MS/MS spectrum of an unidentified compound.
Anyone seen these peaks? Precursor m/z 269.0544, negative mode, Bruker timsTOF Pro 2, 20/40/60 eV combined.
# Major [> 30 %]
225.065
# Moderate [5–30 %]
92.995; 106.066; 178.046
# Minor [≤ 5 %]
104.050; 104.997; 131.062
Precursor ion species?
[M-H]-
What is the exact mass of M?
270.0616
Interpret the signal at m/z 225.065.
C11H8F3N2-
Which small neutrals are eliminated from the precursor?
CO2 (carbon dioxide) to 225.065
Neutral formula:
C12H9F3N2O2
Identify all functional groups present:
carboxylic acid; benzene ring; pyrazole; trifluoromethyl
Structure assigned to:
1-(4-methylphenyl)-5-(trifluoromethyl)-1H-pyrazole-4-carboxylic acid
Report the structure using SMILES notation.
C(F)(F)(F)c1c(C(=O)O)cnn1-c1ccc(C)cc1
